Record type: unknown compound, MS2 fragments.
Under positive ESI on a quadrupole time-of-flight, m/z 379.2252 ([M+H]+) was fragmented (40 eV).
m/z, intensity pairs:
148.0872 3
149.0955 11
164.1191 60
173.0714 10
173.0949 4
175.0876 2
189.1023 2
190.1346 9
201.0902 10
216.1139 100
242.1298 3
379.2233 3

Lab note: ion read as [M+H]+, so M = 379.2252 - 1.0073 = 378.2179 Da.
Formula: C21H26N6O, +2.9 ppm, RDBE 12 (one of 44 candidates at 10 ppm).
Product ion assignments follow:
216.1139 C12H14N3O+, loss of C9H13N3
190.1346 C11H16N3+, loss of C10H11N3O
173.0714 C10H9N2O+, loss of C11H18N4
164.1191 C9H14N3+, loss of C12H13N3O
Interpreted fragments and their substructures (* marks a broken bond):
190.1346 *CCN(CC*)c1nccc(C(C)C)n1
173.0714 *c1nc2ccc(OC)cc2nc1C
Output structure COc1ccc2nc(N3CCN(c4nccc(C(C)C)n4)CC3)c(C)nc2c1, formula C21H26N6O.
